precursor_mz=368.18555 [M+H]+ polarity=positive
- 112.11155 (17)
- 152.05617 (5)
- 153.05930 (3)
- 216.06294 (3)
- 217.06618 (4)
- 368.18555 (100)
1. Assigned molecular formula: C22H25NO4
2. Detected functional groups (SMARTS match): ester, ketone, methoxy, tertiary amine, benzene ring, piperidine
3. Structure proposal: COC(=O)c1ccccc1C(=O)c1ccc(OCCN2CCCCC2)cc1
4. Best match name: Pitofenone
5. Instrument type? Orbitrap ID-X
6. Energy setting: NCE 20%
